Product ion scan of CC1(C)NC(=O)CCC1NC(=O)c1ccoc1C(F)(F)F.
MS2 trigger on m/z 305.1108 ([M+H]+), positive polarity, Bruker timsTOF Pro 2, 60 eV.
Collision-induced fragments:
79.0553 32 / 81.0711 30 = C6H9+ / 84.0818 57 = C5H10N+ / 107.0111 228 = C4H2F3+ / 113.0041 33 /
120.0087 67 / 135.0060 999 = C5H2F3O+ / 163.0009 587 = C6H2F3O2+
